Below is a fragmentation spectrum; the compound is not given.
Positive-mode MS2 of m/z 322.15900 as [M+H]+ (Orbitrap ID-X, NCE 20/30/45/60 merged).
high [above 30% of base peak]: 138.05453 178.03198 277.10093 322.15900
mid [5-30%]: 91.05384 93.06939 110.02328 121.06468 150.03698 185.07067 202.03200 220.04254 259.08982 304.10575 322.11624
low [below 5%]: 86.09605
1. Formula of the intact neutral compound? C16H23N3O2S
2. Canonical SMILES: c1cc(C)cc2c1SC(CC(=O)NCCCN(C)C)C(=O)N2
